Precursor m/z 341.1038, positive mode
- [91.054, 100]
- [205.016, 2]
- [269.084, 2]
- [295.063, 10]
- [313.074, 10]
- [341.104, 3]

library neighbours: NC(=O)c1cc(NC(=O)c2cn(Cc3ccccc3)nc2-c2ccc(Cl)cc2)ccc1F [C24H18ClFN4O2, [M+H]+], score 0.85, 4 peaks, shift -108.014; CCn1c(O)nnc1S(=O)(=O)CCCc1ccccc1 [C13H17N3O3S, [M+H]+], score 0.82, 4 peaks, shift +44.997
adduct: [M+H]+
neutral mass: 340.0979
formula: C19H17ClN2O2
diagnostic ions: 91.054 = benzyl/tropylium
smiles: CCOC(=O)c1cnc2c(Cl)cccc2c1NCc1ccccc1
instrument: Orbitrap ID-X
collision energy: NCE 45%
